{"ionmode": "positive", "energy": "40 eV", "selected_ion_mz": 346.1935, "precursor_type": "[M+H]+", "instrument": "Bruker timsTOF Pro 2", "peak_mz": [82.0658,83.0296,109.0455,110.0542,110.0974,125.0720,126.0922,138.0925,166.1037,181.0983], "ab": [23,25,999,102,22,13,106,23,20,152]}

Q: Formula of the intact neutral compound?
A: C19H24FN3O2
Q: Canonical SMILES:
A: CCc1noc(CC)c1CNC(=O)N(Cc1ccccc1F)C1CC1
